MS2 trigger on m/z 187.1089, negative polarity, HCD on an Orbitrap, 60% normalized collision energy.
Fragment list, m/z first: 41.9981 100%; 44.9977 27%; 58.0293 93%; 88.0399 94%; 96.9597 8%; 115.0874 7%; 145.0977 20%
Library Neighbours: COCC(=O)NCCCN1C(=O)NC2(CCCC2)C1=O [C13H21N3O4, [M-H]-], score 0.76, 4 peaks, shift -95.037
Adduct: [M-H]-
Formula: C8H16N2O3
